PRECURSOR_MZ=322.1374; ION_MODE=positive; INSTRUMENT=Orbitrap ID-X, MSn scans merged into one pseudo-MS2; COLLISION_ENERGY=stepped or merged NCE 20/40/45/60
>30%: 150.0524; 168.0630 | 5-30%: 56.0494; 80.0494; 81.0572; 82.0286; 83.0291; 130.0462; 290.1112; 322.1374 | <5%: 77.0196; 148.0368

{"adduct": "[M+H]+", "formula": "C13H18F3N3O3", "groups": "alcohol, methoxy, piperidine, pyrimidine, trifluoromethyl", "name": "1-[6-methoxy-2-(methoxymethyl)pyrimidin-4-yl]-4-(trifluoromethyl)piperidin-4-ol", "smiles": "COc1cc(N2CCC(O)(C(F)(F)F)CC2)nc(COC)n1"}
